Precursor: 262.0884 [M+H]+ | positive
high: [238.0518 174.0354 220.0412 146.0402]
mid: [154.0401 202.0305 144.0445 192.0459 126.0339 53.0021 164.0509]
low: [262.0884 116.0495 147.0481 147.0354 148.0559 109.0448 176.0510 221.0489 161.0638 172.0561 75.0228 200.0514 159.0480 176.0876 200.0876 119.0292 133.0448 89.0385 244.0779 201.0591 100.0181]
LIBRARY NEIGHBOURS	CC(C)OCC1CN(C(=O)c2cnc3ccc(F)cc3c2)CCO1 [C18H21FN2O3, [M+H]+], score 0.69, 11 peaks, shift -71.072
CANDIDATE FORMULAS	C8H18Cl2FN3O (+0.1 ppm), C9H16ClN5S (-1.4 ppm), C14H12FNO3 (+3.8 ppm), C14H15NO2S (-4.7 ppm); 12 CHNOPSFCl formulas within 5 ppm
FORMULA	C14H12FNO3
GROUPS	carboxylic acid; benzene ring; pyridine; aryl fluoride
NAME	flumequine
SMILES	c1(F)cc2c3c(c1)c(=O)c(C(=O)O)cn3C(C)CC2
INSTRUMENT	Orbitrap ID-X
COLLISION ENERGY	75% (normalized)
